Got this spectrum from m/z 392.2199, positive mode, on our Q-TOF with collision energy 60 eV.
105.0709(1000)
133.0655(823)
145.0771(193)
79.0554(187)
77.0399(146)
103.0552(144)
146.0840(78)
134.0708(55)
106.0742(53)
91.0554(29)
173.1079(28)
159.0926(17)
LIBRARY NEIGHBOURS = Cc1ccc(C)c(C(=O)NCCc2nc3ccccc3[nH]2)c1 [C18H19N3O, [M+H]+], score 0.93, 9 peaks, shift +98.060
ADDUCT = [M+H]+
CANDIDATE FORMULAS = C15H30ClF4N5 (+0.1 ppm), C21H25N7O (+1.4 ppm), C12H32Cl2FN9 (-4.0 ppm), C19H35Cl2N3O (-7.9 ppm), C15H29F4N3O4 (+8.2 ppm); 57 CHNOPSFCl formulas within 10 ppm
FORMULA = C21H25N7O
FRAGMENTS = 145.0771 C9H9N2+; 133.0655 C9H9O+; 105.0709 C8H9+
SMILES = Cc1ccc(C(=O)NCC23CCCC2CN(c2ccc4nnnn4n2)C3)c(C)c1
